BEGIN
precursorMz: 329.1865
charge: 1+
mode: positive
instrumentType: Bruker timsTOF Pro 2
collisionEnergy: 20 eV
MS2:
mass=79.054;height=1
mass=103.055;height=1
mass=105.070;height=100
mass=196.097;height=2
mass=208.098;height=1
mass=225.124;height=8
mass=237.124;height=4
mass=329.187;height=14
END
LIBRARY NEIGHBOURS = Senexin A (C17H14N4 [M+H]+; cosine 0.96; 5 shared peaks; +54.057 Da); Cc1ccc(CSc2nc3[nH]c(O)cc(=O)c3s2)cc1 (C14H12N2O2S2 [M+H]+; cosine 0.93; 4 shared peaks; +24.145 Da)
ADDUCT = [M+H]+
NEUTRAL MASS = 328.1787
FORMULA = C19H24N2O3
RDBE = 9
GROUPS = amide, lactam, alcohol, benzene ring
NAME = 4-(3-cyclopropyl-3-hydroxyazetidine-1-carbonyl)-1-[(4-methylphenyl)methyl]pyrrolidin-2-one
SMILES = Cc1ccc(CN2CC(C(=O)N3CC(O)(C4CC4)C3)CC2=O)cc1
